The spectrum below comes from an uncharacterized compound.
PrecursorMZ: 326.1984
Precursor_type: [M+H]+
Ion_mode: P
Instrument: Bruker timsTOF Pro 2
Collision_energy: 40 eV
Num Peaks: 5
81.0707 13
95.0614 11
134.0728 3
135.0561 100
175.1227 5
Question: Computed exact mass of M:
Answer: 325.1903
Question: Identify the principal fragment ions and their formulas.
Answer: 175.1227 C11H15N2+; 135.0561 C7H7N2O+; 134.0728 C7H8N3+; 95.0614 C5H7N2+; 81.0707 C6H9+
Question: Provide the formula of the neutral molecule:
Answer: C18H23N5O
Question: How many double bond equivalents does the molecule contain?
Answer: 10
Question: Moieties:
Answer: amide, aniline nitrogen, pyridine, pyrazole
Question: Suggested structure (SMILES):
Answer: O=C(NC1CCC(Nc2ccccn2)CC1)c1cc2n(n1)CCC2
Question: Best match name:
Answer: N-[(1r,4r)-4-[(pyridin-2-yl)amino]cyclohexyl]-4H,5H,6H-pyrrolo[1,2-b]pyrazole-2-carboxamide
